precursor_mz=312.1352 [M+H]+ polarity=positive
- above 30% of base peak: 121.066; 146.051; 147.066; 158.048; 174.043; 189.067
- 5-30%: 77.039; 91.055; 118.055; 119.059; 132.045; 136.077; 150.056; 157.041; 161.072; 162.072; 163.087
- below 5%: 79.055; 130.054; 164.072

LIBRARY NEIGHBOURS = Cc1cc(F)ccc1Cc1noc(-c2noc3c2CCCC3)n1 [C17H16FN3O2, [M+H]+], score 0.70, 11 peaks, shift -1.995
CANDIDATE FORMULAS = C8H19FN7O3P (+2.6 ppm), C16H22ClNO3 (-2.9 ppm), C17H17N3O3 (+3.0 ppm); 36 CHNOPSFCl formulas within 10 ppm
FORMULA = C17H17N3O3
FRAGMENTS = 189.067 C10H9N2O2+, 174.043 C9H6N2O2+, 161.072 C9H9N2O+, 158.048 C9H6N2O+, 121.066 C8H9O+
SMILES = C1CCCc2c(-c3nc(Cc4cccc(OC)c4)no3)noc21
INSTRUMENT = Bruker timsTOF Pro 2
COLLISION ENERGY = 40 eV
CCS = 175.4
